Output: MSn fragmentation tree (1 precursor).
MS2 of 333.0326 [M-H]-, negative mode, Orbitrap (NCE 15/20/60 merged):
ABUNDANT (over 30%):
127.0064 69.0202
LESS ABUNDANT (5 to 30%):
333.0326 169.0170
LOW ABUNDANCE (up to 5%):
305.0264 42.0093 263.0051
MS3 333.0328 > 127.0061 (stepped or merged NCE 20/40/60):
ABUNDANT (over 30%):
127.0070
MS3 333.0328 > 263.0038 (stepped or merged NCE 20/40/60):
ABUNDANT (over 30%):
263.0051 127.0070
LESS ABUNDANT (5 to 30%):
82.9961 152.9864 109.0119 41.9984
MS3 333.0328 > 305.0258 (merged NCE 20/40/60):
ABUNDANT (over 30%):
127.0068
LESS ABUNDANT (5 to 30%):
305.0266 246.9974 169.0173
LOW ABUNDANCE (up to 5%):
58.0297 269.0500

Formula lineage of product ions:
C13H10ClN6OS- -(C8H6N4OS)-> C5H4ClN2-
C13H10ClN6OS- -(N2)-> C13H10ClN4OS-
Formula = C13H11ClN6OS
Smiles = O=C(CC(c1ccsc1)n1cnnn1)Nc1ccc(Cl)cn1
